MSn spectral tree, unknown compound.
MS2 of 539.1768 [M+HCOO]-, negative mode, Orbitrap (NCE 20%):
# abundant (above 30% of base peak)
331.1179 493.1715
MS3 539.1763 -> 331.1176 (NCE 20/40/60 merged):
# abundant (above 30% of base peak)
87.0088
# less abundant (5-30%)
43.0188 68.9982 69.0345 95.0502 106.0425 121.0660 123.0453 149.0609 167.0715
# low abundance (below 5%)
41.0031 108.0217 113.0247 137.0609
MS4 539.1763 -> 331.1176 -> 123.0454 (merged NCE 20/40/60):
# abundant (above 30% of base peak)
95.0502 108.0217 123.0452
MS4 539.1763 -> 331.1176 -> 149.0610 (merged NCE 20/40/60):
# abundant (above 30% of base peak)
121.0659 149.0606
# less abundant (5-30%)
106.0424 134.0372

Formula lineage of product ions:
C25H31O13- -(C7H12O7)-> C18H19O6- -(C11H12O4)-> C7H7O2-
C25H31O13- -(C7H12O7)-> C18H19O6- -(C9H10O4)-> C9H9O2-
formula	C24H30O11
class	Lipids and lipid-like molecules > Prenol lipids
smiles	CC1C(=O)CC2C(C(=O)OCCc3ccc(O)cc3)=COC(OC3OC(CO)C(O)C(O)C3O)C12
name	Syringopicroside
